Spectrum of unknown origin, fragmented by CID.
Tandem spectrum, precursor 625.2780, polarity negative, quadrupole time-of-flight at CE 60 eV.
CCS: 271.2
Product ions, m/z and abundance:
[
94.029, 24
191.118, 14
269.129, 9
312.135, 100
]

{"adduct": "[2M-H]-", "neutral_mass": "313.1426", "precursor_ion": "C34H37N6O6-", "formula": "C17H19N3O3", "rdbe": "10", "smiles": "CCN(CC)C(=O)c1ccc(NC(=O)c2ccc(=O)[nH]c2)cc1", "name": "N-[4-(diethylcarbamoyl)phenyl]-6-oxo-1,6-dihydropyridine-3-carboxamide"}
